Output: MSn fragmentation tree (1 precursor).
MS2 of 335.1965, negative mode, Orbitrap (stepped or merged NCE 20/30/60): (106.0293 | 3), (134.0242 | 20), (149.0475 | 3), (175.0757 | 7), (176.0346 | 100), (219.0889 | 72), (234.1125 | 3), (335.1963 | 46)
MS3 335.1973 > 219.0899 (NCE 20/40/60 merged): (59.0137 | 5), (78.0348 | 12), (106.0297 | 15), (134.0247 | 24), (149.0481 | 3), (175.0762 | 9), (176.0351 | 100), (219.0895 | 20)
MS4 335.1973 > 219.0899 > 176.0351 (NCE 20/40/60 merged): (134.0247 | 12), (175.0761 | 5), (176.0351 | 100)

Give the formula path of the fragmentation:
C18H27N2O4- -(C6H14NO)-> C12H13NO3- -(C3H7)-> C9H6NO3-
{"adduct": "[M-H]-", "formula": "C18H28N2O4", "name": "acebutolol", "smiles": "C(C)(C)NCC(O)COc1ccc(NC(=O)CCC)cc1C(C)=O"}
